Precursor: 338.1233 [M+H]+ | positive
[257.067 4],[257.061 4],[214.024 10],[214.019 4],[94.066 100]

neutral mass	337.1150
formula	C15H14F3N5O
fragments	94.066 C6H8N+
smiles	c1ccc(CN(C)C(=O)c2cc3nccc(C(F)(F)F)n3n2)n1C
name	N-methyl-N-[(1-methyl-1H-pyrrol-2-yl)methyl]-7-(trifluoromethyl)pyrazolo[1,5-a]pyrimidine-2-carboxamide
instrument	Bruker timsTOF Pro 2
collision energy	20 eV
ccs	172.2
